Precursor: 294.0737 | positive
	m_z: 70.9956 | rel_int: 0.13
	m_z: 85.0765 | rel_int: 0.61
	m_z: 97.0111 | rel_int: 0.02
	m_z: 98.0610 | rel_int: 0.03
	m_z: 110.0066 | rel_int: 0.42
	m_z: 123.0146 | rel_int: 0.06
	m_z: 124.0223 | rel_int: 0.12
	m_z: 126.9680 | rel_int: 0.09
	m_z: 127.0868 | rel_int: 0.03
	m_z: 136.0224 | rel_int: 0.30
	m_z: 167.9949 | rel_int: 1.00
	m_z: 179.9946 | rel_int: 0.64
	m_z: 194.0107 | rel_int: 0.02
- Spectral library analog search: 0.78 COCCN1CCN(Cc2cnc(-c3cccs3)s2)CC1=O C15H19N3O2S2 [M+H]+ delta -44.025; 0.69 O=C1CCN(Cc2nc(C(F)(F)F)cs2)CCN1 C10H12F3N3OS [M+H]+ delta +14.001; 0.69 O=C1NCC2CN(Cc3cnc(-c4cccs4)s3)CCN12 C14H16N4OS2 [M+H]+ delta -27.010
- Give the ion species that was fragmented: [M+H]+
- Identify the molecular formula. C13H15N3OS2
- Ion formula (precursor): C13H16N3OS2+
- Exercise: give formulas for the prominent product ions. 179.9946 C8H6NS2+; 167.9949 C7H6NS2+; 85.0765 C4H9N2+
- Total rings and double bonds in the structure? 8
- Translate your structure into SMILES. O=C1CCN(Cc2cnc(-c3cccs3)s2)CCN1
- Library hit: 1-{[2-(thiophen-2-yl)-1,3-thiazol-5-yl]methyl}-1,4-diazepan-5-one
- Which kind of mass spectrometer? Bruker timsTOF Pro 2
- Which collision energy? 60 eV
- Collision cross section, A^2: 166.1
